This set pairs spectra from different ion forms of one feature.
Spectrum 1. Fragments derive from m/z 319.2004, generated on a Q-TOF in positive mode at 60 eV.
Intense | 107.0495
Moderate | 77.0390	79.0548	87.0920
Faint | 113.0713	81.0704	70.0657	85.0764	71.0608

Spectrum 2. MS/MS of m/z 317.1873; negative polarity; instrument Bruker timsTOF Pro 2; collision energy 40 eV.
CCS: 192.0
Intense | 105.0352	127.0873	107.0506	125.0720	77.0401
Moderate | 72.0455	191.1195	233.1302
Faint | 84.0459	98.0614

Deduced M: 318.1931 from 319.2004 as [M+H]+; 318.1946 from 317.1873 as [M-H]-.
1. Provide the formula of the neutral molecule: C18H26N2O3
2. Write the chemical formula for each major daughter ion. from the [M-H]- precursor, 127.0873 C6H11N2O-; 125.0720 C6H9N2O-; 107.0506 C7H7O-; 105.0352 C7H5O-; 77.0401 C6H5-
3. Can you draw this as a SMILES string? CC(O)(CC(=O)N1CCN(Cc2ccc(O)cc2)CC1)C1CC1
